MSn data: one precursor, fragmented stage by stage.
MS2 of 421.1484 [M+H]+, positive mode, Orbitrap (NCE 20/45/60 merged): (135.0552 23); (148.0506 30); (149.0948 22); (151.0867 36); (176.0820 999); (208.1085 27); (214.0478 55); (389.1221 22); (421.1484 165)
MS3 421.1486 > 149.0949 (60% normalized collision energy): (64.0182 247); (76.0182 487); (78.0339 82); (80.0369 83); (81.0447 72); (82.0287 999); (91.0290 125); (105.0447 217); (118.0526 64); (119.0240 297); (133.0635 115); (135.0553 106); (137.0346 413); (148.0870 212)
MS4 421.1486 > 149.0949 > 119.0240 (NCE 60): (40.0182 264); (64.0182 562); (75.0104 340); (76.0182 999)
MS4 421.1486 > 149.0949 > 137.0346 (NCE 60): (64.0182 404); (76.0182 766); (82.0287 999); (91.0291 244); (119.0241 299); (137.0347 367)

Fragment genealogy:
C20H20F3N4O3+ -(C12H9F3NO3)-> C8H11N3+
FORMULA: C20H19F3N4O3
SMILES: COCCN(C)c1ccc(NC(=O)c2nc(-c3ccccc3)oc2C(F)(F)F)cn1
NAME: DGAT1-IN-3
